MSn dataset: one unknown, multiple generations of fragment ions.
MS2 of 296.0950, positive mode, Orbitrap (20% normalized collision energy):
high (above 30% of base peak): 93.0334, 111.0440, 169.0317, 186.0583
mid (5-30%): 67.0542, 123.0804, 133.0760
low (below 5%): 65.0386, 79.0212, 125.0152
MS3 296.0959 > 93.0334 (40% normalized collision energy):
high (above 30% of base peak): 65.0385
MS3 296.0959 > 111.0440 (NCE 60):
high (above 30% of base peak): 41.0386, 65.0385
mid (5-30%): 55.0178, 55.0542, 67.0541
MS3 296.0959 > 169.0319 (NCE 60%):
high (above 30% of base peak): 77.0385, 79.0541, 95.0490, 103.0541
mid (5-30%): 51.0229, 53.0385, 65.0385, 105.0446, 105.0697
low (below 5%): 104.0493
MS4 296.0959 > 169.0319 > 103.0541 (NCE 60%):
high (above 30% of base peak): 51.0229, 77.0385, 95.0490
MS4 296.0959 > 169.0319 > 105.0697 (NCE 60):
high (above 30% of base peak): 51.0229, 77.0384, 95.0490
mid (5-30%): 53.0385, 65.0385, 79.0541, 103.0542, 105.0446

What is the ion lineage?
C14H18NO4S+ -(C8H13NO3S)-> C6H5O+
C14H18NO4S+ -(C8H11NO2S)-> C6H7O2+
C14H18NO4S+ -(C6H9NO2)-> C8H9O2S+ -(H2O2S)-> C8H7+
C14H18NO4S+ -(C6H9NO2)-> C8H9O2S+ -(O2S)-> C8H9+
Adduct: [M+H]+
What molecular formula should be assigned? C14H17NO4S
Identify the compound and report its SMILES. O=S(=O)(NC1C=CC(C(=O)O)C1)c1ccc(C)c(C)c1
